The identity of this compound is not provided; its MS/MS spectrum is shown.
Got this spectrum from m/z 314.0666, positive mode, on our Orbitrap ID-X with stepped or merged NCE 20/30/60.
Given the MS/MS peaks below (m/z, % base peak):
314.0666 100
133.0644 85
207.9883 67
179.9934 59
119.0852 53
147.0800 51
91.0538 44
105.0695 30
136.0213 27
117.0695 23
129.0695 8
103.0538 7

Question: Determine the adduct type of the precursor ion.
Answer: [M+H]+
Question: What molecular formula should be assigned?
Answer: C17H15NOS2
Question: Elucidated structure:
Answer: Cc1ccc(C(=O)CSc2nc3ccccc3s2)c(C)c1
